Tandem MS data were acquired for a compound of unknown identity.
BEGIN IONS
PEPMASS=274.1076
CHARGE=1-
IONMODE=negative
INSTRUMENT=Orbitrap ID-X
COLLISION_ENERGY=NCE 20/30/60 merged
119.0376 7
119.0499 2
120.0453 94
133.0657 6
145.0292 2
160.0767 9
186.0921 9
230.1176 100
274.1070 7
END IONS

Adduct [M-H]- -> M = 274.1076 + 1.0073 = 275.1149 Da
5 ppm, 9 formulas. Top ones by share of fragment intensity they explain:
C9H18N5O3P +0.5 ppm, 99%
C8H14FN7O3 +2.4 ppm, 100%
C15H17NO4 -3.2 ppm, 100%
Result: C15H17NO4 (-3.2 ppm, RDBE 8). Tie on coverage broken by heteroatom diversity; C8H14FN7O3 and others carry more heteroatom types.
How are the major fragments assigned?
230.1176 C14H16NO2-, loss of carbon dioxide (CO2)
186.0921 C12H12NO-, loss of C3H4O3
160.0767 C10H10NO-, loss of C5H6O3
133.0657 C9H9O-, loss of C6H7NO3
120.0453 C7H6NO-, loss of C8H10O3
119.0376 C7H5NO-, loss of C8H11O3
Interpreted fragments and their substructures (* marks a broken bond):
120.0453 *Nc1ccc(C=O)cc1
119.0376 *Nc1ccc(C=O)cc1
Here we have Obscurolide A2, C15H17NO4, whose SMILES is C(=O)c1ccc(NC2CC(=O)OC2C=CC(C)O)cc1.
What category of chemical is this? Benzoyl derivatives
